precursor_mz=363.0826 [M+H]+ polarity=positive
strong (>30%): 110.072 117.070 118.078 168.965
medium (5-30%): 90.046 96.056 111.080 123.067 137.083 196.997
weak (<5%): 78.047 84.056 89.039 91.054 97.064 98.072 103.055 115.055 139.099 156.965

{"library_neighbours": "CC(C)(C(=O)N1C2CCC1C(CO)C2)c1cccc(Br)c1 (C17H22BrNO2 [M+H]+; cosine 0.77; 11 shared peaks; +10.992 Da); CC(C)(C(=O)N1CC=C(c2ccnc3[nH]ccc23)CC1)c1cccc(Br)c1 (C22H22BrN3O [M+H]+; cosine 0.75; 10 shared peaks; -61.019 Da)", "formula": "C16H19BrN4O", "precursor_ion": "C16H20BrN4O+", "fragments": "118.078 C9H10+; 117.070 C9H9+; 110.072 C5H8N3+", "smiles": "C1Cn2nc(C)nc2CN1C(=O)C(C)(C)c1cccc(Br)c1", "name": "2-(3-bromophenyl)-2-methyl-1-{2-methyl-5H,6H,7H,8H-[1,2,4]triazolo[1,5-a]pyrazin-7-yl}propan-1-one", "instrument": "Bruker timsTOF Pro 2", "collision_energy": "60 eV", "ccs": "169.1"}
